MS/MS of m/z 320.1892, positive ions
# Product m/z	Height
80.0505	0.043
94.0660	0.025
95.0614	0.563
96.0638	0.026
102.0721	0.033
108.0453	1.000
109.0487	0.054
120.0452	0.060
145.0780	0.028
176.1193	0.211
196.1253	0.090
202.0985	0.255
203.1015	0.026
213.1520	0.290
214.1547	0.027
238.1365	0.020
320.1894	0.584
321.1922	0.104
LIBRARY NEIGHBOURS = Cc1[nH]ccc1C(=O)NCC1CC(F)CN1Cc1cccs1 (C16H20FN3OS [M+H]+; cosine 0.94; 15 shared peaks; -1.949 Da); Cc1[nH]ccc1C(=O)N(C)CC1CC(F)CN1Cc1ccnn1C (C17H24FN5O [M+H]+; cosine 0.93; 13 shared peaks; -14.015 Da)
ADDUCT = [M+H]+
NEUTRAL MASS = 319.1808
FORMULA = C16H22FN5O
PRECURSOR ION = C16H23FN5O+
SMILES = Cc1[nH]ccc1C(=O)NCC1CC(F)CN1Cc1ccnn1C
INSTRUMENT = Bruker timsTOF Pro 2
COLLISION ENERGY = stepped 20/40/60 eV
CCS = 173.1
